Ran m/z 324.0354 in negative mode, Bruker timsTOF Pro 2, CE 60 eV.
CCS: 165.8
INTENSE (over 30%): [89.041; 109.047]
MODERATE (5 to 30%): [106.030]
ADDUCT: [M-H]-
FORMULA: C14H12FNO5S
FRAGMENTS: 109.047 C7H6F-; 106.030 C6H4NO-
SMILES: Cc1cccc(F)c1S(=O)(=O)Nc1ccc(C(=O)O)cc1O
